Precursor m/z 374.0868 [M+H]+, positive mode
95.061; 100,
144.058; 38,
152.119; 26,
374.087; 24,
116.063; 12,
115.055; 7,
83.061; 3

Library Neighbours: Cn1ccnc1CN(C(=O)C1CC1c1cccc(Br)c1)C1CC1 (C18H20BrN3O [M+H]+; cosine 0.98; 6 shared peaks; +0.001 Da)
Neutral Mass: 373.0790
Formula: C18H20BrN3O
Fragments: 152.119 C8H14N3+, 144.058 C8H6N3+, 116.063 C9H8+, 115.055 C9H7+, 95.061 C5H7N2+
Name: 2-(4-bromophenyl)-N-cyclopropyl-N-[(1-methyl-1H-imidazol-2-yl)methyl]cyclopropane-1-carboxamide
Smiles: Cn1ccnc1CN(C(=O)C1CC1c1ccc(Br)cc1)C1CC1
Instrument: Bruker timsTOF Pro 2
Collision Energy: 20/40/60 eV combined
Ccs: 186.5
